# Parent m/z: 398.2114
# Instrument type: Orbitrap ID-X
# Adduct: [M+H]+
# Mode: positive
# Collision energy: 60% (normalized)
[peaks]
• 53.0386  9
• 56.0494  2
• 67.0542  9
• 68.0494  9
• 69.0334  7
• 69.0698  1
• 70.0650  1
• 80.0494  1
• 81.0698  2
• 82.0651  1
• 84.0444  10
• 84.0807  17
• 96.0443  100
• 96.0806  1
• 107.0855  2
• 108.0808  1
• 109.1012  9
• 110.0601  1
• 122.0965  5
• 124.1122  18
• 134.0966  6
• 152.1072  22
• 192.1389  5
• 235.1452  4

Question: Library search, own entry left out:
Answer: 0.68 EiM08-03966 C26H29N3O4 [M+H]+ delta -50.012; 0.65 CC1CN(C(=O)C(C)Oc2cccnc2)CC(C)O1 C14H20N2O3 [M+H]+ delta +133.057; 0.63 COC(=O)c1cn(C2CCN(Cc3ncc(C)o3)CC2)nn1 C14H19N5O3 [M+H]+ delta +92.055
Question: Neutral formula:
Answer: C19H31N3O4S
Question: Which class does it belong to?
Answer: Organoheterocyclic compounds > Pyrrolidines > N-acylpyrrolidines
Question: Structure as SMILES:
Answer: CS(=O)(=O)N1C(=O)C(C(C)C)C2C1CCN2C(=O)C=CCN1CCCCC1
